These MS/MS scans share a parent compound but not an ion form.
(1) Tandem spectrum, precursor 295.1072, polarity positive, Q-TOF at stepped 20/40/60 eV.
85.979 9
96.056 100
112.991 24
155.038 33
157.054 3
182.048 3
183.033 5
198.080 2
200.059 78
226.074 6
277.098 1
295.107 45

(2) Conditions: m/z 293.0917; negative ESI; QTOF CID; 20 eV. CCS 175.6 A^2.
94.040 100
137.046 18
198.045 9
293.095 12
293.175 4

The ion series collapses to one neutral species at 294.0999 from 295.1072 as [M+H]+, 294.0990 from 293.0917 as [M-H]-.
- Chemical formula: C12H15ClN6O
- Which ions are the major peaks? from the [M-H]- precursor, 198.045 C8H9ClN3O-, 137.046 C5H5N4O-, 94.040 C4H4N3-
- Report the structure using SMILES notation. CC(NC(=O)c1nc(C(C)C)ncc1Cl)c1nc[nH]n1
